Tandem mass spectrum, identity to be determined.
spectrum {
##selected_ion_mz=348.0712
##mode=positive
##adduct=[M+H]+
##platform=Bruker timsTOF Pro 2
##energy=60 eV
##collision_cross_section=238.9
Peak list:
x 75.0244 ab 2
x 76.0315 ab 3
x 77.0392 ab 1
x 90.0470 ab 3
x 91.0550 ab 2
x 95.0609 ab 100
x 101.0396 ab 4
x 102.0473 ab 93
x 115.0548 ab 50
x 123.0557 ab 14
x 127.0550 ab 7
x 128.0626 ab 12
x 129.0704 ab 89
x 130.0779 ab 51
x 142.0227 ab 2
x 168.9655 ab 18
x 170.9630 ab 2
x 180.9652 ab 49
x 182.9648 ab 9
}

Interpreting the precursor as [M+H]+ gives M = 348.0712 - 1.0073, i.e. 347.0639 Da.
Allowing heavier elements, C16H18BrN3O fits at +1.7 ppm (RDBE 9).
Diagnostic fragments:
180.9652 C8H6Br+, loss of C8H13N3O
168.9655 C7H6Br+, loss of C9H13N3O
130.0779 C10H10+, loss of C6H9BrN3O
129.0704 C10H9+, loss of C6H10BrN3O
128.0626 C10H8+, loss of C6H11BrN3O
123.0557 C6H7N2O+, loss of C10H12BrN
95.0609 C5H7N2+, loss of C11H12BrNO
Which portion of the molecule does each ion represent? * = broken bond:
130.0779 *c1ccc(C2(*)CCC2)cc1
129.0704 *c1ccc(C2(*)CCC2)cc1
128.0626 *c1ccc(C2(*)CCC2)cc1
123.0557 *C(=O)Cc1cc(C)[nH]n1
Final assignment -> N-[1-(4-bromophenyl)cyclobutyl]-2-(5-methyl-1H-pyrazol-3-yl)acetamide, C16H18BrN3O, Cc1cc(CC(=O)NC2(c3ccc(Br)cc3)CCC2)n[nH]1
